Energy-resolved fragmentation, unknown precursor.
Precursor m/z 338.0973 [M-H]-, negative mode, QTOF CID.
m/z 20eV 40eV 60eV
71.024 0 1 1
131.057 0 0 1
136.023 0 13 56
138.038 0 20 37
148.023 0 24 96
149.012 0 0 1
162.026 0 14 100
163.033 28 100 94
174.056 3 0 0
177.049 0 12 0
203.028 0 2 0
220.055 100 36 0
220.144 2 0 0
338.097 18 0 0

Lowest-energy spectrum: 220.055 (C10H10N3OS-) on top. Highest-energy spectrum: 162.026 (C8H6N2S-) on top.
1. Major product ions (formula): 220.055 C10H10N3OS-; 177.049 C9H9N2S-; 163.033 C8H7N2S-; 162.026 C8H6N2S-; 148.023 C8H6NS-; 136.023 C7H6NS-
2. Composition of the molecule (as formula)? C18H17N3O2S
3. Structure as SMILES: c1cccc(CC(=O)NCC(=O)Nc2nc3ccc(C)cc3s2)c1
